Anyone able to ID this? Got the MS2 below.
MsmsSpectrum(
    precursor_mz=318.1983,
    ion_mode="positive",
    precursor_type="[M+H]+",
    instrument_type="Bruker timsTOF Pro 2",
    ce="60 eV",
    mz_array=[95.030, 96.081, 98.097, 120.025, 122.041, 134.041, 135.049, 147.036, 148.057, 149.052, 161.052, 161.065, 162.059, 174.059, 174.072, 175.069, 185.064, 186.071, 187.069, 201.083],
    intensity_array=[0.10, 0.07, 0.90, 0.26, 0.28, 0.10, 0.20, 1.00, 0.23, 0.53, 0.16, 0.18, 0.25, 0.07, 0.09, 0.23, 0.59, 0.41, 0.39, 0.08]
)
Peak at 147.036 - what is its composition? C8H4FN2+
Formula: C18H24FN3O
What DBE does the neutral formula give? 8
Molecular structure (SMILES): N1(c2ccc(F)cc2C#N)CCC(OCCN2CCCC2)CC1
